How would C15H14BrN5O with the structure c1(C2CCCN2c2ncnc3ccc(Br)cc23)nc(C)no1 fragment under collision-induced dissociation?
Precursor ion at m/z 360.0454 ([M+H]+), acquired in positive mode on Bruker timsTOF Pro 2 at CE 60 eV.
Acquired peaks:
peak	Peak m/z	rel_int [%]
1	247.983	100
2	207.964	34
3	206.956	21
4	169.064	18
5	221.980	18
6	235.982	14
7	180.953	12
8	262.994	11
Ion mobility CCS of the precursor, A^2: 170.4
